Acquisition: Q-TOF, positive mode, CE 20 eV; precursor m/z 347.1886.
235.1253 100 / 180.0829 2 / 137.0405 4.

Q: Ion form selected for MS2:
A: [M+H]+
Q: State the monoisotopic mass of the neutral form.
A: 346.1805
Q: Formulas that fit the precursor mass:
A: C18H23FN4O2 (+2.4 ppm), C16H28FN2O3P (-2.4 ppm), C21H22N4O (+5.7 ppm), C11H28F2N6S2 (+8.2 ppm); 44 CHNOPSFCl formulas within 10 ppm
Q: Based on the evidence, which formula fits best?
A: C18H23FN4O2
Q: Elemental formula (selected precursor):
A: C18H24FN4O2+
Q: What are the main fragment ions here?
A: 235.1253 C13H16FN2O+; 137.0405 C8H6FO+
Q: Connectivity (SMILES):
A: CCCc1noc(CN2CCN(C(=O)c3ccc(C)c(F)c3)CC2)n1
